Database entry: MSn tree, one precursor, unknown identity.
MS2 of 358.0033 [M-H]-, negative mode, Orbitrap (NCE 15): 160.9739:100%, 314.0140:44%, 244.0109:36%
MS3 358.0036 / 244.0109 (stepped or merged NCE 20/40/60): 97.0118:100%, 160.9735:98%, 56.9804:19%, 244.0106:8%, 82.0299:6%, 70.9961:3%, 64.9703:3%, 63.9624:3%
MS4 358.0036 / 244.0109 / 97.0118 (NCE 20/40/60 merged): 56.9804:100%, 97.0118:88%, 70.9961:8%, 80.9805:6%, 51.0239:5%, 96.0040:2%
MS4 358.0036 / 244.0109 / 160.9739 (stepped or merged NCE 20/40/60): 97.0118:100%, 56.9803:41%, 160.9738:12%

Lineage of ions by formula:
C11H11F3NO5S2-, minus C2HF3O2 gives C9H10NO3S2-, minus C4H5NO3S gives C5H5S-
C11H11F3NO5S2-, minus C2HF3O2 gives C9H10NO3S2-, minus C4H5NO gives C5H5O2S2-
- From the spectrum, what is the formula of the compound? C11H12F3NO5S2
- Putative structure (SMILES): Cc1csc(C(=O)O)c1S(=O)(=O)N1CCC(O)(C(F)(F)F)C1
